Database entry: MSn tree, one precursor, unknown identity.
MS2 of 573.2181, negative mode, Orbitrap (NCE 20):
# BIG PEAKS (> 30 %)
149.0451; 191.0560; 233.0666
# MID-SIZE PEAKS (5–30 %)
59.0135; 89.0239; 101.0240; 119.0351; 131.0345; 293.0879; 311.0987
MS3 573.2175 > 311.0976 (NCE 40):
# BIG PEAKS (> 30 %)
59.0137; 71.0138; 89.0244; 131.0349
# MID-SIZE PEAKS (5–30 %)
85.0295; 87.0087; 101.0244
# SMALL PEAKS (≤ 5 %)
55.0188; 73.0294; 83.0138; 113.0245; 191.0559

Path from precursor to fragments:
C26H37O14- -(C15H18O4)-> C11H19O10-
Q: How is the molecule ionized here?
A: [M+HCOO]-
Q: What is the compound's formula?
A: C25H36O12
Q: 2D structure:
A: OCC=CC#CC#CC=CCCC(CCO)OC1OC(CO)C(O)C(O)C1OC1OCC(O)C(O)C1O
Q: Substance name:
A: Coreoside b
